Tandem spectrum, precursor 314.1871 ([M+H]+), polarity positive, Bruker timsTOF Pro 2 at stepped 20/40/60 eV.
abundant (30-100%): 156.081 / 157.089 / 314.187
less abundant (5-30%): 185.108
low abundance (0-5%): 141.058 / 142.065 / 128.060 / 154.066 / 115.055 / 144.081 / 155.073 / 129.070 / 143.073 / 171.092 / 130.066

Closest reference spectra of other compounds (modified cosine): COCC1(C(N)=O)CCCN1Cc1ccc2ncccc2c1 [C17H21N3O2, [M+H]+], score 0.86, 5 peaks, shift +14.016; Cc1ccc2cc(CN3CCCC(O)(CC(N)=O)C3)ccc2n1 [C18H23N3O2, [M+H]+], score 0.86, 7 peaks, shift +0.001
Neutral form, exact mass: 313.1790
Identify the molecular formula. C18H23N3O2
Top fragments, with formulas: 185.108 C12H13N2+; 157.089 C11H11N+; 156.081 C11H10N+; 154.066 C11H8N+; 142.065 C10H8N+; 141.058 C10H7N+
Rings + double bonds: 9
In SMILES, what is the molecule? C1COCCC1(CNCc1ccc2nc(C)ccc2c1)C(N)=O
